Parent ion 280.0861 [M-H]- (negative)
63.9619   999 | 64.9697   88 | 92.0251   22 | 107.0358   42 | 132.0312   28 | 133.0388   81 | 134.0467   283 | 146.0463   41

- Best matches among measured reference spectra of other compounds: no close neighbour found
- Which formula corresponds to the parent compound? C11H15N5O2S
- Name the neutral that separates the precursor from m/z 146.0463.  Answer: C5H10O2S
- In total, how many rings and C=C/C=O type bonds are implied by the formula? 7
- Enter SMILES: O=S1(=O)CCC(CNc2ncnc3[nH]ncc23)CC1
- MS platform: Orbitrap ID-X
- Collision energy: NCE 60%
